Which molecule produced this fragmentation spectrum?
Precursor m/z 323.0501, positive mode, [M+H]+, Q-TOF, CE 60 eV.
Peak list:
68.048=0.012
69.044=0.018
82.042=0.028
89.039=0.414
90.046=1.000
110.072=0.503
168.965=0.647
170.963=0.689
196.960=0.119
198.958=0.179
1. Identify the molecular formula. C13H15BrN4O
2. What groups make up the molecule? amide; benzene ring; aryl bromide
3. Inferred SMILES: Cc1cc(Br)ccc1C(=O)NCCc1nncn1C
